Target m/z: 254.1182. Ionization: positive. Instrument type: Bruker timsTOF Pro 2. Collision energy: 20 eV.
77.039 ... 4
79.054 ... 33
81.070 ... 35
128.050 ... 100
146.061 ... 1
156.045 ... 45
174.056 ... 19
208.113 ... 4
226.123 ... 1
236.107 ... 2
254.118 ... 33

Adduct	[M+H]+
Candidate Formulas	C16H15NO2 (+2.5 ppm), C6H13F2N7O2 (+4.1 ppm), C8H19N3O4S (+5.1 ppm); 15 CHNOPSFCl formulas within 10 ppm
Formula	C16H15NO2
Fragments	174.056 C10H8NO2+, 156.045 C10H6NO+, 128.050 C9H6N+, 81.070 C6H9+, 79.054 C6H7+
Smiles	O=C(OC1(C2CC2)CC1)c1nccc2ccccc12
